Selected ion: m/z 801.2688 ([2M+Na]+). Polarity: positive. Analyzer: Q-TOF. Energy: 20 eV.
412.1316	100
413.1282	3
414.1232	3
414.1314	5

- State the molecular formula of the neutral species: C19H23N3O4S
- What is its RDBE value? 10
